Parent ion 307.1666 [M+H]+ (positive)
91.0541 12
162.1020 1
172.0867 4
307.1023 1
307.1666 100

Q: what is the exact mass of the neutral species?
306.1593
Anyone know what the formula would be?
C17H18N6
Annotated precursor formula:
C17H19N6+
Identify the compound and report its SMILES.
N#Cc1ccnc(N2CCN(c3cc(C4CC4)ncn3)CC2)c1
Instrument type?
Orbitrap ID-X
CE:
20% (normalized)
